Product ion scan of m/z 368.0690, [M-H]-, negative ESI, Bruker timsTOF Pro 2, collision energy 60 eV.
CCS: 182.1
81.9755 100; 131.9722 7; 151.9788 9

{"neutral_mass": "369.0759", "formula": "C16H14F3N3O2S", "fragments": "151.9788 C4HF3NS-, 131.9722 C4F2NS-, 81.9755 C3NS-", "groups": "amide; lactam; benzene ring; thiazole; trifluoromethyl", "smiles": "O=C(NCc1nc(C(F)(F)F)cs1)c1ccccc1N1CCCC1=O", "name": "2-(2-oxopyrrolidin-1-yl)-N-{[4-(trifluoromethyl)-1,3-thiazol-2-yl]methyl}benzamide"}
